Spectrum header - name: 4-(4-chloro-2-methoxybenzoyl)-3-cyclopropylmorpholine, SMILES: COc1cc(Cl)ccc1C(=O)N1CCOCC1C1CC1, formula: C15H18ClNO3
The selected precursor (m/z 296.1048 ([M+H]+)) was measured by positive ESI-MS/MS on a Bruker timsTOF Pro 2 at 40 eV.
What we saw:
111.001 (86), 125.987 (77), 141.011 (76), 153.982 (39), 168.022 (89), 169.006 (999), 197.025 (32), 212.048 (43)
